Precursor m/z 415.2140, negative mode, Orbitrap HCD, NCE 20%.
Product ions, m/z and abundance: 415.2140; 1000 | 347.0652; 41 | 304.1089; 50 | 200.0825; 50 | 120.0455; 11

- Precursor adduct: [M-H]-
- What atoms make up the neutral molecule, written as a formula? C25H28N4O2
- Structure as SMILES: Cc1[nH]c(-c2ccccc2)nc1C(=O)NC1CC2(CCN(C)CC2)Oc2ccccc21
